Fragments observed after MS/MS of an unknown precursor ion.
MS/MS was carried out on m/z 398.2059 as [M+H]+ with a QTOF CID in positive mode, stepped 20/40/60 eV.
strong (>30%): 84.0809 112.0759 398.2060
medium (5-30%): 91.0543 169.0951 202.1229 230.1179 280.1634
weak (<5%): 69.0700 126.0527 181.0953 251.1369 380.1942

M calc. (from [M+H]+): 398.2059 - 1.0073 = 397.1986 Da
Elemental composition C20H26F3N3O2 (+2.3 ppm, RDBE 8), picked from 73 formulas within 10 ppm.
Can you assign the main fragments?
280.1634 C12H21F3N3O+, loss of C8H6O
230.1179 C14H16NO2+, loss of C6H11F3N2
202.1229 C13H16NO+, loss of C7H11F3N2O
169.0951 C6H12F3N2+, loss of C14H15NO2
112.0759 C6H10NO+, loss of C14H17F3N2O
91.0543 C7H7+, loss of C13H20F3N3O2; benzyl/tropylium
84.0809 C5H10N+, loss of C15H17F3N2O2; tetrahydropyridinium (piperidine type)
Assign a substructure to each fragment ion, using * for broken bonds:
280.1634 *N1CCCC(C(=O)N2CCN(CC(F)(F)F)CC2)C1
230.1179 *C(=O)C1CCCN(C(=O)Cc2ccccc2)C1
202.1229 *C1CCCN(C(=O)Cc2ccccc2)C1
169.0951 *N1CCN(CC(F)(F)F)CC1
Record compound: 2-phenyl-1-{3-[4-(2,2,2-trifluoroethyl)piperazine-1-carbonyl]piperidin-1-yl}ethan-1-one [C20H26F3N3O2] O=C(Cc1ccccc1)N1CCCC(C(=O)N2CCN(CC(F)(F)F)CC2)C1
